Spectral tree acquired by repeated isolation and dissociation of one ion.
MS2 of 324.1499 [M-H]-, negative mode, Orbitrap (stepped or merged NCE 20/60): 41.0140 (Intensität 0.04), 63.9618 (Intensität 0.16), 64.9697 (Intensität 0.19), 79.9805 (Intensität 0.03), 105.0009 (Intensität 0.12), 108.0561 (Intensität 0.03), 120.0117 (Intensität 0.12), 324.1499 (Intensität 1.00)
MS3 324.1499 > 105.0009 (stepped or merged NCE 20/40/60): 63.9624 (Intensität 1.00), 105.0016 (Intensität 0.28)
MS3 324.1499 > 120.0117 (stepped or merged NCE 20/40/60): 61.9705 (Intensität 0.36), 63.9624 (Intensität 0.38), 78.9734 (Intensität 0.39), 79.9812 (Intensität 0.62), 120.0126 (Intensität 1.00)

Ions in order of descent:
C14H22N5O2S- -(C11H17N5)-> C3H5O2S-
C14H22N5O2S- -(C11H16N4)-> C3H6NO2S-
Identify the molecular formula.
C14H23N5O2S
Structure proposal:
O=S(=O)(NC1CCCN(Cc2nnc3n2CCC3)C1)C1CC1
Compound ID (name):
N-[1-({5H,6H,7H-pyrrolo[2,1-c][1,2,4]triazol-3-yl}methyl)piperidin-3-yl]cyclopropanesulfonamide
